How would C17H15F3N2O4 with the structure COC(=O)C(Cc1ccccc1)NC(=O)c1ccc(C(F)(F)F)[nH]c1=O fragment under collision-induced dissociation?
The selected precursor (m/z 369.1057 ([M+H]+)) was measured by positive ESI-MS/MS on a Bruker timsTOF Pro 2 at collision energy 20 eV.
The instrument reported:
high (> 30 %): 309.0851 [C15H12F3N2O2+]
mid (5–30 %): 291.0744 [C15H10F3N2O+]
low (≤ 5 %): 120.0812 [C8H10N+],190.0115 [C7H3F3NO2+],337.0790 [C16H12F3N2O3+],369.1055 [C17H16F3N2O4+]
Ion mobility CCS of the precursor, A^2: 175.6
